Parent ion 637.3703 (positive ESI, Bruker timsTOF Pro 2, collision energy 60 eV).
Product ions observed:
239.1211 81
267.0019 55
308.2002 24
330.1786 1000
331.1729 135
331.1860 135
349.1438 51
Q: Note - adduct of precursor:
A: [2M+Na]+
Q: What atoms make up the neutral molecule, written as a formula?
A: C16H25N3O3
Q: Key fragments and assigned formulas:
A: 330.1786 C16H25N3NaO3+
